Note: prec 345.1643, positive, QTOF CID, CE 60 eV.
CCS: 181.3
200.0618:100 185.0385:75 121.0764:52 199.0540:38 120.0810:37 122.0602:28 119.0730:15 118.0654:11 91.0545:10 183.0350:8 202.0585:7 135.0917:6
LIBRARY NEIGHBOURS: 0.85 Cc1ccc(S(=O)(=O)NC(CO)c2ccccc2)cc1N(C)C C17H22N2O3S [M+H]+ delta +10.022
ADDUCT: [M+H]+
NEUTRAL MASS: 344.1558
FORMULA: C19H24N2O2S
SMILES: Cc1ccc(S(=O)(=O)NC2(c3ccccc3)CCC2)cc1N(C)C
